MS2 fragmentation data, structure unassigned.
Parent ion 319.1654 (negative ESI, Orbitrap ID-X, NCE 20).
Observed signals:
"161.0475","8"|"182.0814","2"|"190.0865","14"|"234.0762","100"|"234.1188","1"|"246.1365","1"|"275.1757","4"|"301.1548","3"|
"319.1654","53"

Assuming [M-H]-, what neutral mass results? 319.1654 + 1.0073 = 320.1727 Da.
5 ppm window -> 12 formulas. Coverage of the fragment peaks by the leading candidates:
C11H25N6O3P +0.3 ppm, 9%
C10H21FN8O3 +1.9 ppm, 20%
C15H26F2N2OS -2.2 ppm, 80%
C8H23F3N8S +2.6 ppm, 4%
C17H24N2O4 -2.9 ppm, 99%
m/z 190.0865: C11H12NO2- (C17H24N2O4); unassigned (C15H26F2N2OS).
The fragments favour C17H24N2O4 (-2.9 ppm; RDBE 7).
Main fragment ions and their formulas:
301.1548 C17H21N2O3-, loss of water (H2O)
275.1757 C16H23N2O2-, loss of carbon dioxide (CO2)
234.0762 C12H12NO4-, loss of piperidine (C5H11N)
190.0865 C11H12NO2-, loss of C6H11NO2
161.0475 C9H7NO2-, loss of C8H16NO2
Rough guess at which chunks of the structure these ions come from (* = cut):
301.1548 *C(=O)C(CC(=O)Nc1ccc(OCC)cc1)N1CCCCC1
275.1757 *C(CC(=O)Nc1ccc(OCC)cc1)N1CCCCC1
234.0762 *C(CC(=O)Nc1ccc(OCC)cc1)C(=O)O
190.0865 *C(*)CC(=O)Nc1ccc(OCC)cc1
So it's CCOc1ccc(NC(=O)CC(C(=O)O)N2CCCCC2)cc1, which fits C17H24N2O4.
